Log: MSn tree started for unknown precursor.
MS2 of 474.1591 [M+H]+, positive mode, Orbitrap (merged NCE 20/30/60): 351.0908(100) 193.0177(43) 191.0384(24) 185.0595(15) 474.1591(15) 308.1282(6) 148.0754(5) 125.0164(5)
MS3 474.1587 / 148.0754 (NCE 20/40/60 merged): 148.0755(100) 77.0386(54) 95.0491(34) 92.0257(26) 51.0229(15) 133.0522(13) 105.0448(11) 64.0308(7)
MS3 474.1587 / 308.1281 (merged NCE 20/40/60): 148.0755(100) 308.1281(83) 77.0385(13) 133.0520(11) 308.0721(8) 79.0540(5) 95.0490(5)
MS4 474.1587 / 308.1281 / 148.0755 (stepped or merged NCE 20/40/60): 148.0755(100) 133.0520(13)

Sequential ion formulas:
C25H24N5O3S+, minus C16H14N4O2S gives C9H10NO+
C25H24N5O3S+, minus C6H6N4S gives C19H18NO3+, minus C10H8O2 gives C9H10NO+
1. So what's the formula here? C25H23N5O3S
2. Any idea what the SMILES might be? N1C(C)=C(C(=O)Nc2ccc(OC)cc2)C(c2ccccc2OC)n2nc(-c3cccs3)nc21
